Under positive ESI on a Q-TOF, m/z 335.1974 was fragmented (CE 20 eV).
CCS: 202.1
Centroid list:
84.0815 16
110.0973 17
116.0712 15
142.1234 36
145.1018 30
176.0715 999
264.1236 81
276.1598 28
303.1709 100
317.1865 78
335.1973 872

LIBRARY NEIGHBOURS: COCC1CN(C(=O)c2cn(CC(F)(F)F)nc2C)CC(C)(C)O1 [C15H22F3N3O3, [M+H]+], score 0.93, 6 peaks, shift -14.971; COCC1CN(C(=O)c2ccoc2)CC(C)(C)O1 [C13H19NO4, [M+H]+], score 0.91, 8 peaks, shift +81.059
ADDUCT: [M+H]+
NEUTRAL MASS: 334.1893
FORMULA: C18H26N2O4
SMILES: c1cc(C(=O)N2CC(COC)OC(C)(C)C2)ccc1CNC(C)=O
